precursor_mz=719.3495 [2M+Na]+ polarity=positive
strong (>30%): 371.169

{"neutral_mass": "348.1798", "formula": "C17H24N4O4", "precursor_ion": "C34H48N8NaO8+", "instrument": "Bruker timsTOF Pro 2", "collision_energy": "40 eV", "ccs": "259.8"}
